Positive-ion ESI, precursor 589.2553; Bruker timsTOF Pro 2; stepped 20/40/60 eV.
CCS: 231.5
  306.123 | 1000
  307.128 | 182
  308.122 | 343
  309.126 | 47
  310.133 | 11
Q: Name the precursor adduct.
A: [2M+Na]+
Q: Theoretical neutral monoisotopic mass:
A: 283.1339
Q: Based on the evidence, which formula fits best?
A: C15H22ClNO2
Q: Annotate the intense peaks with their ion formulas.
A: 306.123 C15H22ClNNaO2+
